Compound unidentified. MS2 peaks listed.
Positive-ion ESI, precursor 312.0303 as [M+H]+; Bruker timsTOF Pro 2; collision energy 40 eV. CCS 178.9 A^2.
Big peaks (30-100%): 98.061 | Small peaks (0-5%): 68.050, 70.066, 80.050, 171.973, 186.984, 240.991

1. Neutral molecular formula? C13H11Cl2N3O2
2. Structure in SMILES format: N1(C)CC(c2nc(-c3cc(Cl)cc(Cl)c3)no2)CC1=O
3. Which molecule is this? 4-[3-(3,5-dichlorophenyl)-1,2,4-oxadiazol-5-yl]-1-methylpyrrolidin-2-one
